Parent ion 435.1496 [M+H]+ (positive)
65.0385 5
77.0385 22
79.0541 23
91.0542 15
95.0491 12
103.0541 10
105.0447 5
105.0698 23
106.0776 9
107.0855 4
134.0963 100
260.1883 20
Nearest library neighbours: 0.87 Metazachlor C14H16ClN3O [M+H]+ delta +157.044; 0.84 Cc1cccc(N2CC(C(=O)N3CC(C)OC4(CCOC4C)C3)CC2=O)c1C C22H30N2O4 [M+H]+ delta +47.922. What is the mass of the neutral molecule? 434.1431. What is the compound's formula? C22H27ClN2O3S. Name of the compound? 2-{[(4-chlorophenyl)sulfonyl]-3,4-dimethylanilino}-N-cyclohexylacetamide. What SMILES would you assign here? Cc1ccc(N(CC(=O)NC2CCCCC2)S(=O)(=O)c2ccc(Cl)cc2)cc1C. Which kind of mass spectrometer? Orbitrap ID-X, MSn scans merged into one pseudo-MS2. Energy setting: NCE 15/20/30/40/60 merged.
